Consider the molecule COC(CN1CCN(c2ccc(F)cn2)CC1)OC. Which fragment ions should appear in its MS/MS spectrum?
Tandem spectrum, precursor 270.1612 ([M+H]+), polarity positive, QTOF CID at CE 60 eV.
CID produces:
(96.0249,100) <C5H3FN+>
(137.0515,20) <C7H6FN2+>
(76.0191,15)
(139.0673,12) <C7H8FN2+>
(164.0630,10) <C8H7FN3+>
(149.0515,10) <C8H6FN2+>
(151.0671,8) <C8H8FN2+>
Ion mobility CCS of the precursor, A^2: 160.4
